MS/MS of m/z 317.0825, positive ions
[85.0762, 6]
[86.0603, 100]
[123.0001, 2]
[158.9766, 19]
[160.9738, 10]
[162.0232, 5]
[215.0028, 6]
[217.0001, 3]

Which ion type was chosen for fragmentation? [M+H]+. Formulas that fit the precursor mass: C11H19Cl2FN2O3 (-1.4 ppm), C17H13FO5 (+1.7 ppm), C14H18Cl2N2O2 (+2.2 ppm), C11H22FO3PS2 (+6.4 ppm), C10H8N10O3 (-9.1 ppm); 74 CHNOPSFCl formulas within 10 ppm. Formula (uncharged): C14H18Cl2N2O2. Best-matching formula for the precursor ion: C14H19Cl2N2O2+. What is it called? 4-[4-(3,4-dichlorophenyl)butanamido]butanamide. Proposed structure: C(N)(=O)CCCNC(=O)CCCc1ccc(Cl)c(Cl)c1. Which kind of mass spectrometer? Bruker timsTOF Pro 2. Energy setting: stepped 20/40/60 eV. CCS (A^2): 164.3.
